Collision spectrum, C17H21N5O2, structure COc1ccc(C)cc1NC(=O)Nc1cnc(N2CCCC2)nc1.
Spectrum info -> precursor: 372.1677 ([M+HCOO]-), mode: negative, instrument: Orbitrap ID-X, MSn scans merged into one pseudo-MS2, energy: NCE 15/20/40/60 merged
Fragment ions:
Masse 107.0490 Int. 6 "C5H5N3-"
Masse 108.0442 Int. 16 "C4H4N4-"
Masse 121.0532 Int. 100 "C7H7NO-"
Masse 133.0520 Int. 6 "C6H5N4-"
Masse 134.0598 Int. 23 "C6H6N4-"
Masse 136.0765 Int. 69 "C8H10NO-"
Masse 163.0987 Int. 90 "C8H11N4-"
Masse 326.1612 Int. 52 "C17H20N5O2-"
